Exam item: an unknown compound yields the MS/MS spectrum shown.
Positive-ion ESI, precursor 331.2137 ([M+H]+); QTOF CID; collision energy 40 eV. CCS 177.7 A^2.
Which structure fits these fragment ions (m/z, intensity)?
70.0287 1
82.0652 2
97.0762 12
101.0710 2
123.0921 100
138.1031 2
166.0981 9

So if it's [M+H]+, the molecule itself is 331.2137 - 1.0073 = 330.2064 Da.
Formula: C18H26N4O2, +2.6 ppm, RDBE 8 (one of 20 candidates at 10 ppm).
Fragments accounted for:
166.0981 C8H12N3O+, loss of C10H15NO
123.0921 C7H11N2+, loss of C11H16N2O2
97.0762 C5H9N2+, loss of C13H18N2O2
Correct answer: Cc1cccc(OC(C)CNC(=O)NC(C)c2cn(C)nc2C)c1 with formula C18H26N4O2
